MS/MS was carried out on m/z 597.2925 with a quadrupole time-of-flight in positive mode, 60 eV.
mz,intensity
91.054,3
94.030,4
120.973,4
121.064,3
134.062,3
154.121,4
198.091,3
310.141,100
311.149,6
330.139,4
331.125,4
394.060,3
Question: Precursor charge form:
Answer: [2M+Na]+
Question: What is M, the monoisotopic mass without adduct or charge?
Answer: 287.1521
Question: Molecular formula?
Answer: C17H21NO3
Question: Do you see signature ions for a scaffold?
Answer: 91.054 = benzyl/tropylium
Question: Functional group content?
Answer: carboxylic acid; amide; benzene ring
Question: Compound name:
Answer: 3-[(cyclopent-3-en-1-yl)formamido]-2-[(2-methylphenyl)methyl]propanoic acid
Question: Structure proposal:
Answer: Cc1ccccc1CC(CNC(=O)C1CC=CC1)C(=O)O
